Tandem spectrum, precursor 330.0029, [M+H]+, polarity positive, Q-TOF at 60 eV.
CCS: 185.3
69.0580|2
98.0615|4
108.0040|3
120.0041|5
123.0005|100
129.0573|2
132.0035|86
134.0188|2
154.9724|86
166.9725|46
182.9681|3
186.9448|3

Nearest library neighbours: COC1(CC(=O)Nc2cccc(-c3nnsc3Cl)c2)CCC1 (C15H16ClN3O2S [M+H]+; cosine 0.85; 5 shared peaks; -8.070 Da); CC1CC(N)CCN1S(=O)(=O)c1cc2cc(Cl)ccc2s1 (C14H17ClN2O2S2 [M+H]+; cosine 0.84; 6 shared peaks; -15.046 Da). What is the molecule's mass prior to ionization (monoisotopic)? 328.9947. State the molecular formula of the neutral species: C13H12ClNO3S2. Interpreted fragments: 166.9725 C8H4ClS+; 132.0035 C8H4S+; 98.0615 C5H8NO+. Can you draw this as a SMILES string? O=S(=O)(NC1C2COCC21)c1sc2ccccc2c1Cl.
